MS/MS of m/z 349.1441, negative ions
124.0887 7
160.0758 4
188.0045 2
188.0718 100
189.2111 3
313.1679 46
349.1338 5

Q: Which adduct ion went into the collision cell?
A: [M+Cl]-
Q: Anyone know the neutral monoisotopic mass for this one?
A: 314.1743
Q: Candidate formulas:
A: C17H22N4O2 (+1.3 ppm), C14H23FN4O3 (-2.3 ppm), C16H27ClN2O2 (-4.5 ppm); 29 CHNOPSFCl formulas within 10 ppm
Q: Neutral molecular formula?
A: C17H22N4O2
Q: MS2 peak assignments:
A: 313.1679 C17H21N4O2-; 188.0718 C11H10NO2-; 160.0758 C10H10NO-; 124.0887 C6H10N3-
Q: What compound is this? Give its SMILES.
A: CCn1ncc(C)c1NC(=O)NC1c2ccccc2CCC1O
Q: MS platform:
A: Bruker timsTOF Pro 2
Q: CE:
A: 20 eV
Q: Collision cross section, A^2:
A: 257.1
